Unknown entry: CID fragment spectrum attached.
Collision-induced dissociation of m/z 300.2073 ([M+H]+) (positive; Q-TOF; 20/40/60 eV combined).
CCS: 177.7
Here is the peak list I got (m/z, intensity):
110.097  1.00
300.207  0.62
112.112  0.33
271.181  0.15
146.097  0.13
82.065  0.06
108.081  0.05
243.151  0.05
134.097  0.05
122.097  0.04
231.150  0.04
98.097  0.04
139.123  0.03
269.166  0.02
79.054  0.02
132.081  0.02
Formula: C18H25N3O
Smiles: N(CC(=O)N1c2ccccc2CC1C)C1(C2CCNC2)CC1
